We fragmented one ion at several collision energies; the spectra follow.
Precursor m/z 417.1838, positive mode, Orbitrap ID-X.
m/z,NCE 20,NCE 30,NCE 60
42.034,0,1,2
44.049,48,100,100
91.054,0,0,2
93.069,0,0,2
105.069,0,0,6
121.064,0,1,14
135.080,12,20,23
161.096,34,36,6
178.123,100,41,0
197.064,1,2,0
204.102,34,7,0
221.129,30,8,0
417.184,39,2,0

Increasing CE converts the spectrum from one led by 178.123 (C11H16NO+) to one led by 44.049 (C2H6N+).
Question: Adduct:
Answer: [M+H]+
Question: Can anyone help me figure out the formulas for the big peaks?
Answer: 221.129 C12H17N2O2+; 204.102 C12H14NO2+; 178.123 C11H16NO+; 161.096 C11H13O+; 135.080 C9H11O+; 121.064 C8H9O+; 44.049 C2H6N+
Question: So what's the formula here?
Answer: C22H28N2O4S
Question: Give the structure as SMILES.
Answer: CCS(=O)(=O)c1ccc(C(C)NC(=O)N2CCCc3cc(OC)ccc3C2)cc1
